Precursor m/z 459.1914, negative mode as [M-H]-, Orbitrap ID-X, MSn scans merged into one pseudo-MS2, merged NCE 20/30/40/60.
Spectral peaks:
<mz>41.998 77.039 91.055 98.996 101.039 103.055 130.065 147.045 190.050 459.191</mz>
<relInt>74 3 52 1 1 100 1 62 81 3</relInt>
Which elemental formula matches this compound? C27H28N2O5. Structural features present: carboxylic acid, methoxy, urea, benzene ring. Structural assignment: O=C(NC(Cc1ccccc1)C(=O)O)N1CCc2cc(OC)c(OC)cc2C1c1ccccc1.
